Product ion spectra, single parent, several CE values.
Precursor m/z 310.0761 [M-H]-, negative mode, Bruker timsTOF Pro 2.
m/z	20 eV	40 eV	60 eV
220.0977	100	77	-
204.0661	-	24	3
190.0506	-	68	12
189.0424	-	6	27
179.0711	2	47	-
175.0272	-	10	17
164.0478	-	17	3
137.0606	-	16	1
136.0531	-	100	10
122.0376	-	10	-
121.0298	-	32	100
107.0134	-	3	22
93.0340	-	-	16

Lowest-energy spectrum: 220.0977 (C12H14NO3-) on top. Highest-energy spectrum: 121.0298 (C7H5O2-) on top.
{"fragments": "220.0977 C12H14NO3-; 204.0661 C11H10NO3-; 190.0506 C10H8NO3-; 189.0424 C10H7NO3-; 175.0272 C9H5NO3-; 164.0478 C9H8O3-; 137.0606 C8H9O2-; 136.0531 C8H8O2-", "formula": "C14H17NO5S", "smiles": "COc1ccc(C(=O)NC2(C(=O)O)CCSC2)cc1OC"}
